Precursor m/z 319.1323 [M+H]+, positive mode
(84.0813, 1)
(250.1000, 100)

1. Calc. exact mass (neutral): 318.1247
2. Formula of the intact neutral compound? C16H19ClN4O
3. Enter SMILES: Cc1cccc(CC(=O)N2CCCC2Cn2ccnn2)c1Cl
4. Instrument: Bruker timsTOF Pro 2
5. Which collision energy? 20 eV
6. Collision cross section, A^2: 166.5
